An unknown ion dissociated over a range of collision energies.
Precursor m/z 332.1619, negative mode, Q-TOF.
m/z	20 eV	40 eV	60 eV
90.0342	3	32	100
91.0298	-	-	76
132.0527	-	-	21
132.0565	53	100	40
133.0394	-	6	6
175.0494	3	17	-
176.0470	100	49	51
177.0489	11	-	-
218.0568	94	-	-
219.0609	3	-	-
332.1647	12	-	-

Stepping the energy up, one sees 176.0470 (C8H6N3O2-) lose its lead to 90.0342 (C6H4N-).
1. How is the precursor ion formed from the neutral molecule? [M-H]-
2. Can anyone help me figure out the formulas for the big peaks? 218.0568 C10H8N3O3-; 176.0470 C8H6N3O2-; 132.0565 C7H6N3-; 90.0342 C6H4N-
3. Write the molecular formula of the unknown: C17H23N3O4
4. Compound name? 3-hydroxy-N-[3-(5-oxo-4,5-dihydro-1,2,4-oxadiazol-3-yl)phenyl]-3-propylhexanamide
5. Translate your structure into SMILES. CCCC(O)(CCC)CC(=O)Nc1cccc(-c2noc(=O)[nH]2)c1
